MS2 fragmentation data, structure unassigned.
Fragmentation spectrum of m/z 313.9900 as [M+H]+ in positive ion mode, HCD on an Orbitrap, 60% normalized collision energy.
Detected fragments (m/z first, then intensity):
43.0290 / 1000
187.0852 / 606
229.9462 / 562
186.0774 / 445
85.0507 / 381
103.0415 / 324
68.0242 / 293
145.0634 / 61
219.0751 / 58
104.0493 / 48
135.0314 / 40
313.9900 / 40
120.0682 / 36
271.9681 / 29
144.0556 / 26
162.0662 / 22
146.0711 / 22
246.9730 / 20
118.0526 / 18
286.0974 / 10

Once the [M+H]+ adduct is accounted for, M = 313.9900 - 1.0073 = 312.9827 Da.
Allowing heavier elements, C9H8IN5 fits at +0.9 ppm (RDBE 8).
Candidate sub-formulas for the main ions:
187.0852 C9H9N5+, loss of an iodine radical (I)
186.0774 C9H8N5+, loss of hydrogen iodide (HI)
The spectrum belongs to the C9H8IN5 compound Nc1nc(N)nc(-c2ccc(I)cc2)n1.
